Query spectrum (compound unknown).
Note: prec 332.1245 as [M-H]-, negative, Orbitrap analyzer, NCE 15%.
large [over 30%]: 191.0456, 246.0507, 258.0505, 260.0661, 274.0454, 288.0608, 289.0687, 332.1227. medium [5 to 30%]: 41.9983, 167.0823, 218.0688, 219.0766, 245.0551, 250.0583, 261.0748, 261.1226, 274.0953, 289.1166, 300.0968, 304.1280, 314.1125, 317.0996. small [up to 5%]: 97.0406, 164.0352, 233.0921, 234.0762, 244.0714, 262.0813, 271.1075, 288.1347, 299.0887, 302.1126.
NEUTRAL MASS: 333.1325
PRECURSOR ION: C16H18N3O5-
FORMULA: C16H19N3O5
GROUPS: lactam, alcohol, methoxy, pyrimidine
SMILES: COC1=Cc2c(nc3n(c2=O)C(C)C(=O)NC3(O)C(C)C)OC=C1
